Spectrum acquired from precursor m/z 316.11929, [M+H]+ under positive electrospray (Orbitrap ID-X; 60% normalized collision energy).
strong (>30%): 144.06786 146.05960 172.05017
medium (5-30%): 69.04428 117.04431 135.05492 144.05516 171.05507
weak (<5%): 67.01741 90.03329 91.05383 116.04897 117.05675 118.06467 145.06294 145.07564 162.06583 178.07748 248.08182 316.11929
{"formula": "C18H13N5O", "rdbe": "15", "smiles": "O=C(Nc1cccc2ncccc12)c1ccc(-n2cccn2)nc1"}
